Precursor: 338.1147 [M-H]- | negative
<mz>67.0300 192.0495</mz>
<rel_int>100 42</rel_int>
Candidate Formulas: C18H17N3O4 (+0.2 ppm), C21H16F3N (-4.4 ppm), C15H24ClF2NOS (-4.6 ppm); 32 CHNOPSFCl formulas within 5 ppm
Formula: C18H17N3O4
Fragments: 67.0300 C3H3N2-
Rdbe: 12
Smiles: COC(=O)c1ccc(C(=O)NCC(c2ccco2)n2cccn2)cc1
Instrument: Orbitrap ID-X
Collision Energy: NCE 60
